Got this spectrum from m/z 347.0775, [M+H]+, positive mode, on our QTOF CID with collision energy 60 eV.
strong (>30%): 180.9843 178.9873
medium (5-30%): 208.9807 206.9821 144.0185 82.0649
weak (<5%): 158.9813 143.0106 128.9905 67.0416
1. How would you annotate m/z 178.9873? C7H3ClF3+
2. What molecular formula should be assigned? C15H14ClF3N2O2
3. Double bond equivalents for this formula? 8
4. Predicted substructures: amide; benzene ring; trifluoromethyl; aryl chloride
5. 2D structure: c1(CCNC(=O)c2ccc(Cl)c(C(F)(F)F)c2)c(C)noc1C
